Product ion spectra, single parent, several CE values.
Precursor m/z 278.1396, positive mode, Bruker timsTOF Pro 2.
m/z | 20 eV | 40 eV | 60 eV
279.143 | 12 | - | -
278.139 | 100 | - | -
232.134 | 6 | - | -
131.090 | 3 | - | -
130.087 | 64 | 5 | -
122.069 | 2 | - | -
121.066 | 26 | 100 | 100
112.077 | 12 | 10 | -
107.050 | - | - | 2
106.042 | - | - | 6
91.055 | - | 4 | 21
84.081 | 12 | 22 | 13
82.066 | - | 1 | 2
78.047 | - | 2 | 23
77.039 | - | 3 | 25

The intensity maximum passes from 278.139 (C15H20NO4+) at low energy to 121.066 (C8H9O+) at high energy.
1. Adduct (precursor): [M+H]+
2. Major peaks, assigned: 130.087 C6H12NO2+; 121.066 C8H9O+; 112.077 C6H10NO+; 91.055 C7H7+; 84.081 C5H10N+; 78.047 C6H6+; 77.039 C6H5+
3. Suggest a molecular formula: C15H19NO4
4. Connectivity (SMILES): C1(C)(C(=O)O)CCN(C(=O)Cc2ccc(OC)cc2)C1
